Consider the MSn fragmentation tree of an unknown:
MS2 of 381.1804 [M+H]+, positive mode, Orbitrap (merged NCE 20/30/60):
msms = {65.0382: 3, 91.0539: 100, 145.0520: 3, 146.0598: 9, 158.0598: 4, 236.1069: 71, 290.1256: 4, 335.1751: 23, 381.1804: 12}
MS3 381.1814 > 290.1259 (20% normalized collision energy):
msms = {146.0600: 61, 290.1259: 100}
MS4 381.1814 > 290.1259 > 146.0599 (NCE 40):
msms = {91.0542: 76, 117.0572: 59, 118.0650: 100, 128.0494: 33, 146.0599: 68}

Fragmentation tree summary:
C22H25N2O4+ -(C7H7)-> C15H18N2O4+ -(C6H10NO3)-> C9H8NO+
FORMULA	C22H24N2O4
SMILES	CC(C)C(NC(=O)Cn1ccc2ccc(OCc3ccccc3)cc21)C(=O)O
